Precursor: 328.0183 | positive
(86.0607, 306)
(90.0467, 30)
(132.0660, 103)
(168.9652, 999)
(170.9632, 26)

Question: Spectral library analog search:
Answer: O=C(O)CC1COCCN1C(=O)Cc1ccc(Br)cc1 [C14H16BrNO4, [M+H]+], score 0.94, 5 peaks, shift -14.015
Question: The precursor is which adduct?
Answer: [M+H]+
Question: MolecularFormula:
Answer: C13H14BrNO4
Question: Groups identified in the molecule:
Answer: carboxylic acid; amide; benzene ring; morpholine; aryl bromide
Question: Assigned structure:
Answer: O=C(O)C1COCCN1C(=O)Cc1ccccc1Br
Question: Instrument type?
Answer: Bruker timsTOF Pro 2
Question: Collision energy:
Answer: 40 eV
Question: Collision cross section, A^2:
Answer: 159.5
